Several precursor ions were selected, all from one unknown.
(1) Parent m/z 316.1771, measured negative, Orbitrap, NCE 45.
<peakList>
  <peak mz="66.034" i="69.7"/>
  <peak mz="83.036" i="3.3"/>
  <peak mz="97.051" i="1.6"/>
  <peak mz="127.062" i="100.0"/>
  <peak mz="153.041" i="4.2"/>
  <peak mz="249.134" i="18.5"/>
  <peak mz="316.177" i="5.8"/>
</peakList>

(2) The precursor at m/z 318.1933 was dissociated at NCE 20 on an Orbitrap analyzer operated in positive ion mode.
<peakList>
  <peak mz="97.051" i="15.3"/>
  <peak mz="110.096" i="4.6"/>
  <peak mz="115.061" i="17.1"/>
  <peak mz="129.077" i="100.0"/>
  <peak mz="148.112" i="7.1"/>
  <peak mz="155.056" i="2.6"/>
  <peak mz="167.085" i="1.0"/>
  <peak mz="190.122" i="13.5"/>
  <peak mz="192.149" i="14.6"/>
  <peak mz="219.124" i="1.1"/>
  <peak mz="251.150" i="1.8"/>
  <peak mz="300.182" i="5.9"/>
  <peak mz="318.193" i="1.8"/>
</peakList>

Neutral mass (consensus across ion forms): 317.1844 from 316.1771 as [M-H]-; 317.1860 from 318.1933 as [M+H]+
- Which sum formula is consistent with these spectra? C16H23N5O2
- Peak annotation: from the [M+H]+ precursor, 190.122 C12H16NO+, 148.112 C10H14N+, 129.077 C4H9N4O+, 115.061 C3H7N4O+, 97.051 C3H5N4+
- Structure, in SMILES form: COCc1nc(NC(=O)CC2(n3cccc3)CCCCC2)n[nH]1
